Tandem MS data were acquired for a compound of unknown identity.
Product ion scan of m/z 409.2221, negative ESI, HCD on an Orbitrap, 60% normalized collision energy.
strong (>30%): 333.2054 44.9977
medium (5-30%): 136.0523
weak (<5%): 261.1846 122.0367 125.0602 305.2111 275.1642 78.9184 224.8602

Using [M+HCOO]-, the arithmetic 409.2221 - 44.9982 gives 364.2239 Da for M.
Formula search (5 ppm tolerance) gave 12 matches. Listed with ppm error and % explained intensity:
C15H33N4O4P -0.1 ppm, 98%
C16H33ClN4O3 -0.6 ppm, 87%
C14H29FN6O4 +1.3 ppm, 98%
C21H32O5 -3.0 ppm, 98%
C14H32N6O3S -4.8 ppm, 96%
Tied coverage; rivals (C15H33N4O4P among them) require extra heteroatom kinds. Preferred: C21H32O5, -3.0 ppm, RDBE 6.
Sub-formulas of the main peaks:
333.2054 C20H29O4-, loss of C2H4O3
261.1846 C17H25O2-, loss of C5H8O5
136.0523 C8H8O2-, loss of C14H25O5
125.0602 C7H9O2-, loss of C15H24O5
122.0367 C7H6O2-, loss of C15H27O5
Fragmentation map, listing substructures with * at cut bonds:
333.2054 *C(=O)C1(O)CCC2C3CCC4CC(O)CCC4(C)C3C(=O)CC21C
261.1846 *CC1C2CCC3CC(O)CCC3(C)C2C(=O)CC1(*)C
Thus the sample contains Tetrahydrocortisone (C21H32O5), drawn as CC12CCC(O)CC1CCC1C2C(=O)CC2(C)C1CCC2(O)C(=O)CO.
Name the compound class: Lipids and lipid-like molecules > Steroids and steroid derivatives > Hydroxysteroids
